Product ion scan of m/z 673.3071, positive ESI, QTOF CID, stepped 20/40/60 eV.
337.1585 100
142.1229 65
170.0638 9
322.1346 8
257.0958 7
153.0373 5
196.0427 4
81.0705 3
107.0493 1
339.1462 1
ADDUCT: [2M+H]+
NEUTRAL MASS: 336.1508
FORMULA: C17H24N2O3S
FRAGMENTS: 257.0958 C11H17N2O3S+; 196.0427 C9H10NO2S+; 170.0638 C8H12NOS+; 153.0373 C8H9OS+; 142.1229 C8H16NO+; 81.0705 C6H9+
RDBE: 7
SMILES: O=C(NCc1ccc(S(C)=O)cc1)N1CCOC2(CCCC2)C1
